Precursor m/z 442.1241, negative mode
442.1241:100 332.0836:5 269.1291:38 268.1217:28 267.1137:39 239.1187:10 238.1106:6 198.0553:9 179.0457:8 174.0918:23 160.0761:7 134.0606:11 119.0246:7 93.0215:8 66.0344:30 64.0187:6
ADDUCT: [M-H]-
FORMULA: C22H22FN3O4S
FRAGMENTS: 269.1291 C16H17N2O2-, 267.1137 C16H15N2O2-, 66.0344 C4H4N-
GROUPS: amide; methoxy; aniline nitrogen; sulfonamide; benzene ring; aryl fluoride
SMILES: COc1ccc(CN(C(=O)c2cc(S(=O)(=O)Nc3ccccc3F)c[nH]2)C2CC2)cc1
INSTRUMENT: Orbitrap ID-X
COLLISION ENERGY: stepped or merged NCE 20/45/60
